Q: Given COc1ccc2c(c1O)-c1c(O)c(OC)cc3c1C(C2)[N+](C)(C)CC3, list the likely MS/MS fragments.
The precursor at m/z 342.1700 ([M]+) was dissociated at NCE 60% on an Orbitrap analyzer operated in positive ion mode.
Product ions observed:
>30% at m/z 58.065.
5-30% at m/z 222.068,191.085,282.089,265.086,237.091,219.081,207.080,209.096,267.065.
<5% at m/z 205.065,194.072.
